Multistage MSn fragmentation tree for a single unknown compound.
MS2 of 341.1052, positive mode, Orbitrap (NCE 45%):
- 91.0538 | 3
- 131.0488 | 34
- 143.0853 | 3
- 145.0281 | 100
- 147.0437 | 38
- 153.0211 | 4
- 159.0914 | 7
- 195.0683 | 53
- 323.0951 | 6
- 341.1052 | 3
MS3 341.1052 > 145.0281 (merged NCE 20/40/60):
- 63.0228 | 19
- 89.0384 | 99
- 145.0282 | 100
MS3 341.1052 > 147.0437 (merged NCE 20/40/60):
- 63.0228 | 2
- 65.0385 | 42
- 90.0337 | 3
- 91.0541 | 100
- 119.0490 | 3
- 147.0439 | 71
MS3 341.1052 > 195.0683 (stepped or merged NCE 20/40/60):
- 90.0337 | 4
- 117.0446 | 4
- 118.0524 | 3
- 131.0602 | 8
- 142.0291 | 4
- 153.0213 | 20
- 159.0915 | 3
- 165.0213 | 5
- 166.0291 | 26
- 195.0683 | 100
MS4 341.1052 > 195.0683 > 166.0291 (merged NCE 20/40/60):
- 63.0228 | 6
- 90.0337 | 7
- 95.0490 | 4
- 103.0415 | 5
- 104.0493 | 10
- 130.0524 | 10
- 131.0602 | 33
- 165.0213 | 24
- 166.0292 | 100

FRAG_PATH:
C19H18ClN2O2+ -(C10H13ClN2)-> C9H5O2+
C19H18ClN2O2+ -(C10H11ClN2)-> C9H7O2+
C19H18ClN2O2+ -(C9H6O2)-> C10H12ClN2+ -(C2H5)-> C8H7ClN2+
- How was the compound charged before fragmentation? [M+H]+
- Give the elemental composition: C19H17ClN2O2
- Structure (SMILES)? O=C(Nc1cccc(Cl)c1N1CCCC1)c1cc2ccccc2o1
